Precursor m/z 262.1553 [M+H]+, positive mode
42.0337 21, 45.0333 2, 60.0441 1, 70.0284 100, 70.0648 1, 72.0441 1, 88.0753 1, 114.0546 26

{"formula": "C14H19N3O2", "rdbe": "7", "groups": "primary amine; urea; benzene ring; morpholine", "smiles": "NC1c2ccccc2CC1NC(=O)N1CCOCC1", "instrument": "Orbitrap ID-X", "collision_energy": "NCE 60%"}
